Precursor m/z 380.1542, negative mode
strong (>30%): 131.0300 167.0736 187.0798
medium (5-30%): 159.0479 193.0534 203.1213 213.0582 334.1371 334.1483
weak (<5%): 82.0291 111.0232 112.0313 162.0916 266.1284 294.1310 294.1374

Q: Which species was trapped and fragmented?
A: [M+HCOO]-
Q: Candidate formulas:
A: C16H19F2N5O (+0.7 ppm), C15H26FNO4S (-2.0 ppm), C18H22FNO4 (+8.1 ppm), C16H24F3NOS (+8.7 ppm); 37 CHNOPSFCl formulas within 10 ppm
Q: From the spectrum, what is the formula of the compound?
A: C16H19F2N5O
Q: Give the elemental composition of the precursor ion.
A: C17H20F2N5O3-
Q: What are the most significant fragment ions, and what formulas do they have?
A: 334.1483 C16H18F2N5O-, 193.0534 C8H6FN4O-, 187.0798 C7H9F2N4-, 167.0736 C7H8FN4-, 159.0479 C5H5F2N4-, 112.0313 C4H3FN3-, 82.0291 C4H4NO-
Q: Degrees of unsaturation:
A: 9
Q: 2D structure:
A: Cc1cccc(CNC(=O)CN2CCn3c(nnc3C(F)F)C2)c1
Q: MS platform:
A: Bruker timsTOF Pro 2
Q: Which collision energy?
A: 40 eV
Q: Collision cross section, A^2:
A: 197.4
